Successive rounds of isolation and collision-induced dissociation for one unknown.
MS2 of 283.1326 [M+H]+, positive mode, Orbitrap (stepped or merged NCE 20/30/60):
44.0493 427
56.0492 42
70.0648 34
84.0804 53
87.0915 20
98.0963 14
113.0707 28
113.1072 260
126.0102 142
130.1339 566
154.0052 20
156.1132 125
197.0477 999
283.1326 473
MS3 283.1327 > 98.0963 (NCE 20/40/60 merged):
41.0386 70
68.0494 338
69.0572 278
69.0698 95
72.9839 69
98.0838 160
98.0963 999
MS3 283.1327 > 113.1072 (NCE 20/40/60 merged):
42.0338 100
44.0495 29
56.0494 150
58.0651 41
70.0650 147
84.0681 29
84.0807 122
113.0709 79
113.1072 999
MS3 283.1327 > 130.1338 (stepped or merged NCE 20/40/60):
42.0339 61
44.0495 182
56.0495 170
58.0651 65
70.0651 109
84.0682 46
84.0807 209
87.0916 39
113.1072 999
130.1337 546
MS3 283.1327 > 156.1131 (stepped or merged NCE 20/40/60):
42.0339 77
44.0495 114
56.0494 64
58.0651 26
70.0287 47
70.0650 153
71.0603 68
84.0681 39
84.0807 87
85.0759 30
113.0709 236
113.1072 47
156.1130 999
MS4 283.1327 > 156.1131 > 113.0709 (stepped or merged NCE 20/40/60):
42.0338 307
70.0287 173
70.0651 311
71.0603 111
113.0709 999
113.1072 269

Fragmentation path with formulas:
C13H20ClN4O+ -(C7H8ClN3O)-> C6H12N+
C13H20ClN4O+ -(C7H7ClN2O)-> C6H13N2+
C13H20ClN4O+ -(C7H4ClNO)-> C6H16N3+
C13H20ClN4O+ -(C6H6ClN)-> C7H14N3O+ -(C2H5N)-> C5H9N2O+
FORMULA: C13H19ClN4O
SMILES: O=C(NCCN1CCNCC1)Nc1ccc(Cl)cc1
NAME: 3-(4-Chlorophenyl)-1-[2-(piperazin-1-yl)ethyl]urea
